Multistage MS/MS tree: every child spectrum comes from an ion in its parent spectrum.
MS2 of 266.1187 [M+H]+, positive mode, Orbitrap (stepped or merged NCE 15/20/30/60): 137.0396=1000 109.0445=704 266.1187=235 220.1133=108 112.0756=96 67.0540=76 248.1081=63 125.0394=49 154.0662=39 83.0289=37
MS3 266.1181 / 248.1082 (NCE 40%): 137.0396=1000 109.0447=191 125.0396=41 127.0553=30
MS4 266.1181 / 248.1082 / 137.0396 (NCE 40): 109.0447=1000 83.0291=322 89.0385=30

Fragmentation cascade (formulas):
C14H17FNO3+, minus H2O gives C14H15FNO2+, minus C6H9NO gives C8H6FO+
{"formula": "C14H16FNO3", "smiles": "Cc1ccc(F)cc1C(=O)NC1CCC(C(=O)O)C1"}
